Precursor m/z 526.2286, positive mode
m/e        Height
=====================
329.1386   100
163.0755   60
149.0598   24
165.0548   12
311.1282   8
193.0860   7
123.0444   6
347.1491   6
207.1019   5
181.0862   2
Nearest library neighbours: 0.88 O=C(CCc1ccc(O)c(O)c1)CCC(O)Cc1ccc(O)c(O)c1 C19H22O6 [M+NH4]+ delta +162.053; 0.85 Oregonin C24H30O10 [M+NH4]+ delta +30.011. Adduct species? [M+NH4]+. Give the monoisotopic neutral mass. 508.1945. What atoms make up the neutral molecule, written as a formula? C25H32O11. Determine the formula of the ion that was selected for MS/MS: C25H36NO11+. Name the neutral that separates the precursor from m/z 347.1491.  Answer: C6H13NO5. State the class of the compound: Phenylpropanoids and polyketides > Diarylheptanoids > Linear diarylheptanoids. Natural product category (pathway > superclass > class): Shikimates and Phenylpropanoids > Diarylheptanoids > Linear diarylheptanoids. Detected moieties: ketone; phenol; alcohol; glycoside; benzene ring. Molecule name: Hirsutanonol5-O-glucoside. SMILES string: O=C(CCc1ccc(O)c(O)c1)CC(CCc1ccc(O)c(O)c1)OC1OC(CO)C(O)C(O)C1O. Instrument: Orbitrap ID-X. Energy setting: NCE 20%.
